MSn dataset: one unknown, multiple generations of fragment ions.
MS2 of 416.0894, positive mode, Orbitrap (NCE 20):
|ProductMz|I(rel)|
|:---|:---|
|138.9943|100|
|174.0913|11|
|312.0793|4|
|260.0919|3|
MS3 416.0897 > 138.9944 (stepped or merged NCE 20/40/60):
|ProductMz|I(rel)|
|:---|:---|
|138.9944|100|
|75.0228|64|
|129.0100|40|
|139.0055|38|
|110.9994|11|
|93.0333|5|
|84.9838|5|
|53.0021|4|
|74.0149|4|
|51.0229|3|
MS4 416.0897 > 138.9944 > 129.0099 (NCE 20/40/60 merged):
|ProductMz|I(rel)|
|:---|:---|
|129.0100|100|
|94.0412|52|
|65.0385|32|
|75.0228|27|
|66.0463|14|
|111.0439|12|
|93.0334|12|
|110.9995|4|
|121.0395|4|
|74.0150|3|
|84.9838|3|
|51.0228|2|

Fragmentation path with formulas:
C21H19ClNO6+ -(C14H15NO5)-> C7H4ClO+
What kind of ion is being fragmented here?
[M+H]+
Q: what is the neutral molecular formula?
C21H18ClNO6
Inferred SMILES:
COc1ccc2c(c1)c(CC(=O)OCC(=O)O)c(C)n2C(=O)c1ccc(Cl)cc1
Annotated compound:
acemetacin
